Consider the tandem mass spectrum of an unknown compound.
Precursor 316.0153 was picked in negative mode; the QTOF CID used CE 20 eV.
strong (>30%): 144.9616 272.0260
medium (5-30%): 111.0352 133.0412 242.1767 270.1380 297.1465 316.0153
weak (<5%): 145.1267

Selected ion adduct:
[M-H]-
Predicted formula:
C13H13Cl2NO4
Structural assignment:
O=C(O)CC1COCCN1C(=O)c1cccc(Cl)c1Cl
Name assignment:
2-[4-(2,3-dichlorobenzoyl)morpholin-3-yl]acetic acid
